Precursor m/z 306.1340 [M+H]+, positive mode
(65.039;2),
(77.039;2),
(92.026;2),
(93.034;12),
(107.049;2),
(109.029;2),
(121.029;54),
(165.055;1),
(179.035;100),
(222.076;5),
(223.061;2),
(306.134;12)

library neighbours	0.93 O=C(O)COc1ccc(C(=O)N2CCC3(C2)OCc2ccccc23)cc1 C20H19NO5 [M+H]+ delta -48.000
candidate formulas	C9H19N7O3S (-0.9 ppm), C16H19NO5 (+1.3 ppm), C14H16FN5O2 (-6.8 ppm), C13H23NO5S (-9.7 ppm), C9H19F4N5S (-9.9 ppm); 30 CHNOPSFCl formulas within 10 ppm
formula	C16H19NO5
groups	carboxylic acid; amide; benzene ring
smiles	c1cc(C(=O)N2CCOCC3(CC3)C2)ccc1OCC(=O)O
instrument	Bruker timsTOF Pro 2
collision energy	stepped 20/40/60 eV
ccs	172.8
